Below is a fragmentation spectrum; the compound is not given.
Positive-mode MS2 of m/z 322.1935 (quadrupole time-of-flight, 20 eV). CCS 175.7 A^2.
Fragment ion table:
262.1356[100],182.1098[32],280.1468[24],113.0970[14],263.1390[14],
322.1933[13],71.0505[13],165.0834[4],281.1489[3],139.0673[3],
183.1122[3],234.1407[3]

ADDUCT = [M+H]+
FORMULA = C17H24FN3O2
SMILES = CC(C)OC1(C(=O)N2CCN(c3cccc(F)n3)CC2)CCC1
NAME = 1-(6-fluoropyridin-2-yl)-4-[1-(propan-2-yloxy)cyclobutanecarbonyl]piperazine
